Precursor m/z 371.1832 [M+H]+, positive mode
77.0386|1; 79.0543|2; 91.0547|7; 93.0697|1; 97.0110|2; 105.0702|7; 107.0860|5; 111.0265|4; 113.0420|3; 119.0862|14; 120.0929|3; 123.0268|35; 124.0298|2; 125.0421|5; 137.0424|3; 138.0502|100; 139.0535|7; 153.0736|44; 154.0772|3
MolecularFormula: C18H30N2O2S2
Inferred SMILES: CC(C)(C)c1ccc(CN2CCC(N3CCS(=O)(=O)CC3)CC2)s1
Instrument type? Bruker timsTOF Pro 2
CE: 60 eV
Collision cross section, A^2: 188.0
